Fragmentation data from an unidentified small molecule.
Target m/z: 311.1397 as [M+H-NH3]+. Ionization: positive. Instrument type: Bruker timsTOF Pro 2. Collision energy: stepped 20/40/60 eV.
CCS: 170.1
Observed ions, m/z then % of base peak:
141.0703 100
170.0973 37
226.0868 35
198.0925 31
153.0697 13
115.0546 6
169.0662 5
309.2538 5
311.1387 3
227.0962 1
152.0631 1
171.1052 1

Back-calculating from [M+H-NH3]+, 311.1397 + 16.0193 yields a neutral mass of 327.1590 Da.
The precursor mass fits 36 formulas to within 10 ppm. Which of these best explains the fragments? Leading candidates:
C18H21N3O3 +2.1 ppm, 98%
C12H22N7O2P +5.2 ppm, 98%
C11H18FN9O2 +6.8 ppm, 98%
Fragment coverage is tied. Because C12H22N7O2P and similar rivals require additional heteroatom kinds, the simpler C18H21N3O3 is chosen (+2.1 ppm; RDBE 10).
Sub-formulas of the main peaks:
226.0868 C14H12NO2+, loss of C4H7NO
198.0925 C13H12NO+, loss of C5H7NO2
170.0973 C12H12N+, loss of C6H7NO3
153.0697 C12H9+, loss of C6H10N2O3
141.0703 C11H9+, loss of C7H10N2O3
Each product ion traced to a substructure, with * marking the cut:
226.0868 *C(=O)CNC(=O)Cc1cccc2ccccc12
198.0925 *CNC(=O)Cc1cccc2ccccc12
141.0703 *Cc1cccc2ccccc12
The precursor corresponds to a C18H21N3O3 species with structure CCN(CC(N)=O)C(=O)CNC(=O)Cc1cccc2ccccc12.
